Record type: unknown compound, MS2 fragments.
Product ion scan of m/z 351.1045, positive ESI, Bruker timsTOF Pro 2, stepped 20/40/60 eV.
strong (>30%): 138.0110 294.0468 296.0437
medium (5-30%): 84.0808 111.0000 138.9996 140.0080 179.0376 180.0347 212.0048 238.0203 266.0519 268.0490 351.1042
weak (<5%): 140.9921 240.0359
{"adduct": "[M+H]+", "neutral_mass": "350.0968", "precursor_ion": "C16H20ClN4OS+", "fragments": "294.0468 C13H13ClN3OS+, 266.0519 C12H13ClN3S+, 238.0203 C10H9ClN3S+, 111.0000 C6H4Cl+, 84.0808 C5H10N+", "formula": "C16H19ClN4OS", "rdbe": "9", "groups": "amide; thioether; benzene ring; aryl chloride", "smiles": "CCn1c(SC(C)C(=O)NC2CC2)nnc1-c1cccc(Cl)c1"}
